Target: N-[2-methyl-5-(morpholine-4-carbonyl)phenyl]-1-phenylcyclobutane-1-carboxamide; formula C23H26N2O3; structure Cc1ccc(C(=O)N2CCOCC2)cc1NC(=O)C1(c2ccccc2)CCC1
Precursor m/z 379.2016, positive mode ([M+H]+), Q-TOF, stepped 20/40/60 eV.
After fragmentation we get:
mz,intensity
91.0549,6
103.0548,19
117.0705,2
131.0862,17
193.0896,11
208.1128,7
210.0921,5
218.0973,3
236.1078,4
264.1029,39
292.1344,100
379.2026,57
CCS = 196.7
